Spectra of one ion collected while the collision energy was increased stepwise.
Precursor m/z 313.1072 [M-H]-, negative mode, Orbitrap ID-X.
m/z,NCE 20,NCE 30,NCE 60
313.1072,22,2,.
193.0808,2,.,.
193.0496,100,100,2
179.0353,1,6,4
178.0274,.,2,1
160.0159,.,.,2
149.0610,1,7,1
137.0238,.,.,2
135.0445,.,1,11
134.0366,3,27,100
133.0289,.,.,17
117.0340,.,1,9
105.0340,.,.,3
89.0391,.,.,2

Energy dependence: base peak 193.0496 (C10H9O4-) at low CE -> 134.0366 (C8H6O2-) at high CE.
For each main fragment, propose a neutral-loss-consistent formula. 193.0496 C10H9O4-; 135.0445 C8H7O2-; 134.0366 C8H6O2-; 133.0289 C8H5O2-
Formula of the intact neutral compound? C18H18O5
Candidate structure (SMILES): COc1cc(C=CC(=O)OCCc2ccc(O)cc2)ccc1O
Identity: p-Hydroxyphenethyl trans-ferulate
Anyone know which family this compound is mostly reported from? Apiaceae
